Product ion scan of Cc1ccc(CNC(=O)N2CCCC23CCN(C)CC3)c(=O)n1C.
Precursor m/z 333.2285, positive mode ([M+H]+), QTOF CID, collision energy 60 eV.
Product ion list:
(70.066 3) [C4H8N+] (79.055 3) [C6H7+] (92.050 3) [C6H6N+] (93.057 4) [C6H7N+] (93.070 3) [C7H9+] (94.065 2) [C6H8N+] (95.086 17) [C7H11+] (96.082 7) [C6H10N+] (106.066 7) [C7H8N+] (107.073 6) [C7H9N+] (108.081 26) [C7H10N+] (110.097 2) [C7H12N+] (112.113 5) [C7H14N+] (124.113 2) [C8H14N+] (136.077 100) [C8H10NO+] (136.113 3) [C9H14N+] (138.129 9) [C9H16N+] (153.103 3) [C8H13N2O+] (155.155 4) [C9H19N2+] (181.134 4) [C10H17N2O+].
